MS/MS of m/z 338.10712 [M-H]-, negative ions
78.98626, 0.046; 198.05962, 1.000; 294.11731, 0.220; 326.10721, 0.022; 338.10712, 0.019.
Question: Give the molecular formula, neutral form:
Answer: C16H21NO5S
Question: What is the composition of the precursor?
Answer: C16H20NO5S-
Question: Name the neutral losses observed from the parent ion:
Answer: CO2 (carbon dioxide) to 294.11731
Question: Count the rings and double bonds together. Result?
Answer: 7
Question: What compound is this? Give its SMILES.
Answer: CS(=O)(=O)CCc1ccc(NC(=O)C2(C(=O)O)CCCC2)cc1
Question: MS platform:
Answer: Orbitrap ID-X
Question: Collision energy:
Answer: NCE 15
